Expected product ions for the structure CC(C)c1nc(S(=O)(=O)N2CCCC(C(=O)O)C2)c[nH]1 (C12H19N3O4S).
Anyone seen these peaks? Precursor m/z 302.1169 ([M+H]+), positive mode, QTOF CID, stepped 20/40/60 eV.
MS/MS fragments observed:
70.066  20 <C4H8N+>;
82.066  7 <C5H8N+>;
84.081  13 <C5H10N+>;
109.077  10 <C6H9N2+>;
112.076  44 <C6H10NO+>;
129.049  6 <C5H9N2S+>;
173.039  53 <C6H9N2O2S+>;
191.049  11;
220.145  14;
284.107  73 <C12H18N3O3S+>;
302.117  100 <C12H20N3O4S+>
